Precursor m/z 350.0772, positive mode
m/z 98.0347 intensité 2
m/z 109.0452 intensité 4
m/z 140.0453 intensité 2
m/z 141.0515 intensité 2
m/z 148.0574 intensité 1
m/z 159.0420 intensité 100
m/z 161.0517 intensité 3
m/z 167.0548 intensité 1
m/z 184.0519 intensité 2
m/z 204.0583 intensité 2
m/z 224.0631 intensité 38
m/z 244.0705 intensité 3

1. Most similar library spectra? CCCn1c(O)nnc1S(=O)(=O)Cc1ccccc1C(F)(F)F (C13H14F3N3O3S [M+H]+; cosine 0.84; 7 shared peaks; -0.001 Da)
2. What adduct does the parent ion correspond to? [M+H]+
3. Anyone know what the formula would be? C13H14F3N3O3S
4. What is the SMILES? CCCn1c(O)nnc1S(=O)(=O)Cc1cccc(C(F)(F)F)c1
5. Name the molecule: 4-propyl-5-{[3-(trifluoromethyl)phenyl]methanesulfonyl}-4H-1,2,4-triazol-3-ol
6. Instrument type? Bruker timsTOF Pro 2
7. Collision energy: 40 eV
8. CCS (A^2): 165.7
